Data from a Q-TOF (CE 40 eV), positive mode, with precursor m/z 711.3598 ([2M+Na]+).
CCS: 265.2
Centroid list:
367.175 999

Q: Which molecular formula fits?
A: C18H24N4O3
Q: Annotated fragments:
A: 367.175 C18H24N4NaO3+
